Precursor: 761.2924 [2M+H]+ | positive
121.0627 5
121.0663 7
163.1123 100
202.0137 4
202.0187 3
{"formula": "C18H24N2O5S", "fragments": "163.1123 C11H15O+, 121.0663 C8H9O+", "groups": "amide, sulfonamide, benzene ring, furan", "smiles": "CCCOc1ccc(CNC(=O)c2cc(S(=O)(=O)NC)oc2C)c(C)c1", "instrument": "Bruker timsTOF Pro 2", "collision_energy": "40 eV", "ccs": "284.8"}
